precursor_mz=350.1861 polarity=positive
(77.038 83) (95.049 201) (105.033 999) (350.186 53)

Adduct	[M+H]+
Candidate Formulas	C21H23N3O2 (-0.6 ppm), C13H27N5O4S (+1.3 ppm), C16H24ClN7 (+1.9 ppm), C15H28ClF4NO (-2.1 ppm); 19 CHNOPSFCl formulas within 5 ppm
Formula	C21H23N3O2
Class	Organoheterocyclic compounds > Indoles and derivatives > N-alkylindoles
Groups	benzene ring, indole
Smiles	CCCCCCn1c(O)c(N=NC(=O)c2ccccc2)c2ccccc21
Instrument	Orbitrap ID-X
Collision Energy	stepped or merged NCE 20/30/60
